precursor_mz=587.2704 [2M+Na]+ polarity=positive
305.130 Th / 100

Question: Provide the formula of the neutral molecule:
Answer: C14H22N2O2S
Question: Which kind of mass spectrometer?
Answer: Bruker timsTOF Pro 2
Question: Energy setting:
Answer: 40 eV
Question: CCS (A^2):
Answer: 245.1
